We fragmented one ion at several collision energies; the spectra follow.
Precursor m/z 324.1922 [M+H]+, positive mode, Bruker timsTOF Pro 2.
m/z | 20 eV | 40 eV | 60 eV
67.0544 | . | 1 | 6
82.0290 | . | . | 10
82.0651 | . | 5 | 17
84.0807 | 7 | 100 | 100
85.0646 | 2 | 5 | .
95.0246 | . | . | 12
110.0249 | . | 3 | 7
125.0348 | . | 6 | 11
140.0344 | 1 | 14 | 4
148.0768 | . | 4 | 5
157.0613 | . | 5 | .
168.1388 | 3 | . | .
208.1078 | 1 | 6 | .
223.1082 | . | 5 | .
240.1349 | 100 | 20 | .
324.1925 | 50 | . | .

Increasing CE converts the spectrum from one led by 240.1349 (C11H18N3O3+) to one led by 84.0807 (C5H10N+).
1. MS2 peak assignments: 240.1349 C11H18N3O3+; 140.0344 C6H6NO3+; 125.0348 C5H5N2O2+; 95.0246 C4H3N2O+; 84.0807 C5H10N+; 82.0651 C5H8N+; 82.0290 C4H4NO+
2. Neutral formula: C16H25N3O4
3. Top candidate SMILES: C(C)(C)CC(=O)N1CCC(NC(=O)c2conc2COC)CC1
